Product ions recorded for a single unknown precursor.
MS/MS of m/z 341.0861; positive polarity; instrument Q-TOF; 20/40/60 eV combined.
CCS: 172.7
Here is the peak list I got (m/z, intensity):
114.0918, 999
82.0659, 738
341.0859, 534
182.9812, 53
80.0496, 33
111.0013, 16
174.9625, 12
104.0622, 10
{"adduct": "[M+H]+", "formula": "C15H21BrN2O2", "smiles": "C(NC(=O)C1CC(OC)CN1C)c1cc(Br)ccc1C"}
